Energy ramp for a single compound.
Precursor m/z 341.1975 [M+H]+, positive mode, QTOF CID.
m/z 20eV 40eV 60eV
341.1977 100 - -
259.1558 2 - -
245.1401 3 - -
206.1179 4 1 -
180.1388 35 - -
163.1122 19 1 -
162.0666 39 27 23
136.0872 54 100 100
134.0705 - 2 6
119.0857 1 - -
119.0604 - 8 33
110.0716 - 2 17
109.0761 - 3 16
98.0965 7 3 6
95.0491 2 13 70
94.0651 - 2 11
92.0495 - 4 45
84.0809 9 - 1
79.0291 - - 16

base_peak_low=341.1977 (C19H25N4O2+); base_peak_high=136.0872 (C7H10N3+)
{"fragments": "180.1388 C11H18NO+, 163.1122 C11H15O+, 162.0666 C8H8N3O+, 136.0872 C7H10N3+, 119.0604 C7H7N2+, 109.0761 C6H9N2+, 95.0491 C6H7O+, 94.0651 C6H8N+", "formula": "C19H24N4O2", "name": "N-(6-cyclopropylpyridazin-3-yl)-2-(5-methylfuran-2-yl)azepane-1-carboxamide", "smiles": "Cc1ccc(C2CCCCCN2C(=O)Nc2ccc(C3CC3)nn2)o1"}
